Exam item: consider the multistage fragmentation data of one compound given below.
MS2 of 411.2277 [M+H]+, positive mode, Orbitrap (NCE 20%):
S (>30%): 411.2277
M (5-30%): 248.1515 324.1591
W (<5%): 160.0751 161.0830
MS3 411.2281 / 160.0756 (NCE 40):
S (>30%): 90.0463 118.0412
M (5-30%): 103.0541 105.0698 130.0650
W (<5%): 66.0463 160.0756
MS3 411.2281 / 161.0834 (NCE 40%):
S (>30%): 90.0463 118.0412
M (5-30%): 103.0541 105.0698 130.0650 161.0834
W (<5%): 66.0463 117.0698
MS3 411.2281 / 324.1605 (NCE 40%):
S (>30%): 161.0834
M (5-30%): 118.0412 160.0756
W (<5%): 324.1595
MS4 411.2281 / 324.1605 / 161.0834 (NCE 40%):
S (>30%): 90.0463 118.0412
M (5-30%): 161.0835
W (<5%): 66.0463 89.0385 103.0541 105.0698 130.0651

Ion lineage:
C24H31N2O4+, minus C14H21NO3 gives C10H10NO+
C24H31N2O4+, minus C14H20NO3 gives C10H11NO+
C24H31N2O4+, minus C4H9NO gives C20H22NO3+, minus C10H11O2 gives C10H11NO+
formula	C24H30N2O4
smiles	CC1(C)Cc2cccc(OCc3ccc(C(=O)NCCN4CCOCC4)cc3)c2O1
